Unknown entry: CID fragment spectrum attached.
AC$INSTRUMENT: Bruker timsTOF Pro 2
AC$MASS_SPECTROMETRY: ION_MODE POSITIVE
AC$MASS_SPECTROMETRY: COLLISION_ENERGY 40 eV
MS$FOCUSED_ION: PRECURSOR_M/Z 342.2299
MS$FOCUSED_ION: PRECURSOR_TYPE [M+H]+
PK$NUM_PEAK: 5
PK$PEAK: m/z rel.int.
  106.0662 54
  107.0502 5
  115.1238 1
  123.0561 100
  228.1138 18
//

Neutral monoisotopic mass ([M+H]+): 342.2299 - 1.0073 = 341.2226 Da
Exam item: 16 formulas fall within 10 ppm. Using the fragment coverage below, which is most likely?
C16H28FN5O2 -0.2 ppm, 100%
C17H32N3O2P -1.7 ppm, 90%
C18H32ClN3O -2.2 ppm, 90%
C19H27N5O +3.1 ppm, 100%
Fragment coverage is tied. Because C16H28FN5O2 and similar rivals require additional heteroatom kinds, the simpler C19H27N5O is chosen (+3.1 ppm; RDBE 9).
How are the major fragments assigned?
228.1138 C13H14N3O+, loss of C6H14N2
123.0561 C6H7N2O+, loss of C13H21N3
106.0662 C7H8N+, loss of C12H20N4O
Everything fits C(C)N1CCN(Cc2ccc(NC(=O)c3cc(CC)n[nH]3)cc2)CC1, a C19H27N5O molecule.
